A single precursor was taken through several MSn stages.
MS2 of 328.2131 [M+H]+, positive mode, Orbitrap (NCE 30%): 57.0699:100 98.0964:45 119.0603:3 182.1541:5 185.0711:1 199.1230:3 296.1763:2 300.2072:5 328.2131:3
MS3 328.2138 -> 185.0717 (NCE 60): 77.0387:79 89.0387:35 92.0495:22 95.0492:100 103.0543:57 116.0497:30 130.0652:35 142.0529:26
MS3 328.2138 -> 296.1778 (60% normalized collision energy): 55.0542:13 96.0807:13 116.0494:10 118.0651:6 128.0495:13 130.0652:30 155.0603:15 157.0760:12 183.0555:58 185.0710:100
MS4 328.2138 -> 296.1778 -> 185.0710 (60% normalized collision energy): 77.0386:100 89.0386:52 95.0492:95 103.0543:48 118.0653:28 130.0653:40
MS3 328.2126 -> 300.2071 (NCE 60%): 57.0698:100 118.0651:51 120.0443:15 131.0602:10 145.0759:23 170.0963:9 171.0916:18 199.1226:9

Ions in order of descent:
C18H26N5O+ -(H4N2)-> C18H22N3O+
C18H26N5O+ -(N2)-> C18H26N3O+
Molecular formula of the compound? C18H25N5O. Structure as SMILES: CC(C)(C)C(=O)N1CCC(Cn2cc(-c3ccccn3)nn2)CC1.
